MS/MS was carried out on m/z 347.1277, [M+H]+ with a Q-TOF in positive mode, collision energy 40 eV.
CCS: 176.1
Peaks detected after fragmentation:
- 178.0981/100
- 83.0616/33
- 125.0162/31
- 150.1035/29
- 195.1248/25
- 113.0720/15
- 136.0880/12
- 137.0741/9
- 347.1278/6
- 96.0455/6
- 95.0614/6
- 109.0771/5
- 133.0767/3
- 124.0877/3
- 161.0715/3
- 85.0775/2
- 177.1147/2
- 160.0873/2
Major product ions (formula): 195.1248 C9H15N4O+, 178.0981 C9H12N3O+, 125.0162 C7H6Cl+, 113.0720 C5H9N2O+, 83.0616 C4H7N2+. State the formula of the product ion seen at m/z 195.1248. C9H15N4O+. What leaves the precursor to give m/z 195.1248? C8H5ClO. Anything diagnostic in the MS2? 125.0162 = chlorobenzyl. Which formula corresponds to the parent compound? C17H19ClN4O2. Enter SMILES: Cn1cncc1C1NC(=O)CCC1NC(=O)Cc1cccc(Cl)c1. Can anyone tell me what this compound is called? 2-(3-chlorophenyl)-N-[(2R,3R)-2-(1-methyl-1H-imidazol-5-yl)-6-oxopiperidin-3-yl]acetamide.
